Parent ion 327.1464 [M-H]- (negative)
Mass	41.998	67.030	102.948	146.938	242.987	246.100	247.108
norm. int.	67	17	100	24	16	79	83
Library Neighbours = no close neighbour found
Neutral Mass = 328.1535
Candidate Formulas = C17H20N4O3 (+0.4 ppm), C9H22ClFN8O2 (-0.5 ppm), C14H24ClF3N2O (+2.3 ppm), C11H21N8O2P (+3.6 ppm); 22 CHNOPSFCl formulas within 5 ppm
Formula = C17H20N4O3
Fragments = 247.108 C13H15N2O3-, 246.100 C13H14N2O3-, 67.030 C3H3N2-, 41.998 CNO-
Diagnostic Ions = 41.998 = cyanate
Rdbe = 10
Smiles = COc1cccc(CCCN2C(=O)NC(Cc3cnc[nH]3)C2=O)c1
Instrument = Orbitrap ID-X
Collision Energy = NCE 45%
